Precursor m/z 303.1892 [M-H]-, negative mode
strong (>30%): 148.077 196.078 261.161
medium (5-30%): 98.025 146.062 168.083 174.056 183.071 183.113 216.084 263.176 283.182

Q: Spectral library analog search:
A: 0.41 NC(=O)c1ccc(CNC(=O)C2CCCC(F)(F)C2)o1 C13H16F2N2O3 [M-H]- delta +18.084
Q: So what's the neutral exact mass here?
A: 304.1962
Q: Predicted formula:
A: C15H26F2N2O2
Q: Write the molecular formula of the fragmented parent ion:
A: C15H25F2N2O2-
Q: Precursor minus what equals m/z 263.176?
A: F2H2
Q: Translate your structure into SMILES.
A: O=C(NC(CO)CN1CCCCC1)C1CCC(F)(F)CC1
Q: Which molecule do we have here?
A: 4,4-difluoro-N-[1-hydroxy-3-(piperidin-1-yl)propan-2-yl]cyclohexane-1-carboxamide
Q: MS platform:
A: Bruker timsTOF Pro 2
Q: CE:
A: 40 eV
Q: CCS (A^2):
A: 174.8
